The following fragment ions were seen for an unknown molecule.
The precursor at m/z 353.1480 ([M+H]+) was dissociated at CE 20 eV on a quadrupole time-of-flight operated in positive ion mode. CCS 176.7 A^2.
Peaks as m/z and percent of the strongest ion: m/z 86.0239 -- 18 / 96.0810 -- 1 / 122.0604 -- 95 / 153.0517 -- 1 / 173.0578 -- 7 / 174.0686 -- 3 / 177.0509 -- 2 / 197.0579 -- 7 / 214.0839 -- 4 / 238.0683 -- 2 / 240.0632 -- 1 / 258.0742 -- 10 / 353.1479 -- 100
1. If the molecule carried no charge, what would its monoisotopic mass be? 352.1399
2. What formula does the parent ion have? C18H20F3N2O2+
3. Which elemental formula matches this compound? C18H19F3N2O2
4. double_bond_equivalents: 9
5. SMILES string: Cc1ccc(C(=O)N2CC(O)CC2c2cccc(C(F)(F)F)c2)n1C
